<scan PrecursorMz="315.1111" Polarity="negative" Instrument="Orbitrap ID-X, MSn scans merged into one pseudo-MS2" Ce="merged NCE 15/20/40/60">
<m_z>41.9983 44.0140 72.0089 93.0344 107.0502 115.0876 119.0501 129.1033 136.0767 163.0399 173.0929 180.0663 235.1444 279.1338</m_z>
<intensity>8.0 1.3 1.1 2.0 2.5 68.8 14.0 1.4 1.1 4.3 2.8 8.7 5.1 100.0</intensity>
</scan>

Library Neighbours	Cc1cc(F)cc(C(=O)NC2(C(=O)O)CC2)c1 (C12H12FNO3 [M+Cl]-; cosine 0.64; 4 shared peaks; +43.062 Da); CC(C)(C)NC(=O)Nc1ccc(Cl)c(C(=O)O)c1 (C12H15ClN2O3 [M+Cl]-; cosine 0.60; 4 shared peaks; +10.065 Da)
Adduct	[M+Cl]-
Candidate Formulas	C14H20N2O4 (-2.2 ppm), C15H21FN2S (+2.7 ppm), C14H26ClFS (-3.9 ppm), C14H23ClF2O (+4.1 ppm), C13H23F2O2P (+4.7 ppm); 8 CHNOPSFCl formulas within 5 ppm
Formula	C14H20N2O4
Precursor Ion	C14H20ClN2O4-
Diagnostic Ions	41.9983 = cyanate
Rdbe	6
Class	Amino acids, peptides, and analogues
Groups	carboxylic acid; amide; phenol; primary amine; benzene ring
Name	Val-Tyr
Smiles	CC(C)C(N)C(=O)NC(Cc1ccc(O)cc1)C(=O)O
